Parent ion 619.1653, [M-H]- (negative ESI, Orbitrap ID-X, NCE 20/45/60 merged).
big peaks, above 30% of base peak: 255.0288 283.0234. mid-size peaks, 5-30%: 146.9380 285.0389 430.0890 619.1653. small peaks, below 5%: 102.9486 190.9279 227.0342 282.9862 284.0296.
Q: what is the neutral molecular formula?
C29H32O15
Annotated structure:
c1(O)ccc(-c2oc3cc(OC4OC(C)C(O)C(O)C4O)cc(O)c3c(=O)c2OC2OC(C)C(O)C(OC(C)=O)C2O)cc1
Detected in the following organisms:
Psacalium megaphyllum
